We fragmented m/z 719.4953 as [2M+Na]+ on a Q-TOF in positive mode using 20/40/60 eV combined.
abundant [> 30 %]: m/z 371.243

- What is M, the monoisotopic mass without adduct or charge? 348.2525
- Anyone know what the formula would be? C19H32N4O2
- Which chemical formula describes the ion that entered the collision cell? C38H64N8NaO4+
